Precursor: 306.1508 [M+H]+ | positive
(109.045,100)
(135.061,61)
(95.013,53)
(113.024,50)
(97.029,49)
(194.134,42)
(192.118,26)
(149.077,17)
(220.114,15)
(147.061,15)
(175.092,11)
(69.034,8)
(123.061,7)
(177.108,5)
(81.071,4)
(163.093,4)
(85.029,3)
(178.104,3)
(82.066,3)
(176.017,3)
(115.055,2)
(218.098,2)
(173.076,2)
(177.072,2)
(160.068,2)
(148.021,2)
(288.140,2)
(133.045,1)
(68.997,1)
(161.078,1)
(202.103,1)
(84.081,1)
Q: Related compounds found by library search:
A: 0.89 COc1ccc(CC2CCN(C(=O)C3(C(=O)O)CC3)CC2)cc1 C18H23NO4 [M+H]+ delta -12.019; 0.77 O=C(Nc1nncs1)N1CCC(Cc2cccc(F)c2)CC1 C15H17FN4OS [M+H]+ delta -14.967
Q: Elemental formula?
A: C17H20FNO3
Q: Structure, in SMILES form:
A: O=C(O)C1(C(=O)N2CCC(Cc3cccc(F)c3)CC2)CC1
Q: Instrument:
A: Bruker timsTOF Pro 2
Q: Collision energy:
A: 40 eV
Q: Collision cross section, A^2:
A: 175.8
